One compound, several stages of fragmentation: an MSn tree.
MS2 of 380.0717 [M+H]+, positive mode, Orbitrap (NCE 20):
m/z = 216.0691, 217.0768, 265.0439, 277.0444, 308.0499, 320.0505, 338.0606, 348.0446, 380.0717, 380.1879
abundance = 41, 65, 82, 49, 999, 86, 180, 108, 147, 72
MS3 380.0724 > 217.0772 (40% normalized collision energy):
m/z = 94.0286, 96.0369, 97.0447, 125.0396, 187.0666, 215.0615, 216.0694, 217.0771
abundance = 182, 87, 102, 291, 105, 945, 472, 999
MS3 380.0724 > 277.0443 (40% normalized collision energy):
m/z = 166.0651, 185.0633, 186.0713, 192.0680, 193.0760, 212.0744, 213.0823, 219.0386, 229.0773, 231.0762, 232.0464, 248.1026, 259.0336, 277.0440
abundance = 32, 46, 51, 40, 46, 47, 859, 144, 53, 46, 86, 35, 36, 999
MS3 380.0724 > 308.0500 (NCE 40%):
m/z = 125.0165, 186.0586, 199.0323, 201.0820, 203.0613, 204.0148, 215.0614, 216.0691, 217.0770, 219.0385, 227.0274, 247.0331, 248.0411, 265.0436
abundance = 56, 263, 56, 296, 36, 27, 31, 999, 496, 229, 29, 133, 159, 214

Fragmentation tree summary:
C16H15FN3O5S+ -(C3H5NO3)-> C13H10FN2O2S+
C16H15FN3O5S+ -(C3H4O2)-> C13H11FN3O3S+
Q: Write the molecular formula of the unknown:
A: C16H14FN3O5S
Q: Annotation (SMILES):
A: c1c(N2C(=O)N(CC(=O)OC)S(=O)(=O)c3cccnc32)ccc(C)c1F
